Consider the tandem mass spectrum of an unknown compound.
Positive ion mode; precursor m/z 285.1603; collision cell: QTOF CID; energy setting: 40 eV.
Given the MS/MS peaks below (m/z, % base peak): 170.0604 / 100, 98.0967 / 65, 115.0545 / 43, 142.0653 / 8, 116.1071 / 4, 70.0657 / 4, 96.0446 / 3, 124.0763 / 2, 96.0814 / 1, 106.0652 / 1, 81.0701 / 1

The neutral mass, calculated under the [M+H]+ assumption, is 285.1603 - 1.0073 = 284.1530 Da.
Mass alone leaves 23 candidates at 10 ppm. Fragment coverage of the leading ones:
C8H22FN6O2P +1.5 ppm, 97%
C17H20N2O2 +1.9 ppm, 100%
C7H18F2N8O2 +3.3 ppm, 97%
C10H17FN8O +7.3 ppm, 97%
Chosen: C17H20N2O2. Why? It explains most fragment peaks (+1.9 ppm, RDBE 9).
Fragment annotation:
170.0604 C11H8NO+, loss of C6H13NO
142.0653 C10H8N+, loss of C7H13NO2
116.1071 C6H14NO+, loss of C11H7NO
98.0967 C6H12N+, loss of C11H9NO2
70.0657 C4H8N+, loss of C13H13NO2
These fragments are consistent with 3-methyl-1-(5-phenyl-1H-pyrrole-2-carbonyl)piperidin-3-ol, C17H20N2O2 (CC1(O)CCCN(C(=O)c2ccc(-c3ccccc3)[nH]2)C1).
